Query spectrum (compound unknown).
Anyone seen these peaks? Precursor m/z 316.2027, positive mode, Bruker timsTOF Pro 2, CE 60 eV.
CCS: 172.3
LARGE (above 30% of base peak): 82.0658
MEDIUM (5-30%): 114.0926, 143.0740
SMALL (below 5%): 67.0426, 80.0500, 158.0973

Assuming [M+H]+, subtracting the adduct gives 316.2027 - 1.0073 = 315.1954 Da for the neutral.
Mass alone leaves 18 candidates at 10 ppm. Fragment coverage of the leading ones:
C11H25N9S +0.2 ppm, 92%
C18H25N3O2 +2.4 ppm, 100%
C11H22FN9O +7.3 ppm, 98%
C13H23F2N7 -9.1 ppm, 100%
C18H25N3O2 and C13H23F2N7 tie on the fragments. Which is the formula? C18H25N3O2 (+2.4 ppm, RDBE 8).
Can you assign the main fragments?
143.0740 C10H9N+, loss of C8H17N2O2
114.0926 C6H12NO+, loss of C12H14N2O
82.0658 C5H8N+, loss of C13H18N2O2
80.0500 C5H6N+, loss of C13H20N2O2
Answer: (2S,4S)-4-methoxy-1-methyl-N-[2-(7-methyl-1H-indol-3-yl)ethyl]pyrrolidine-2-carboxamide; C18H25N3O2; COC1CC(C(=O)NCCc2c[nH]c3c(C)cccc23)N(C)C1
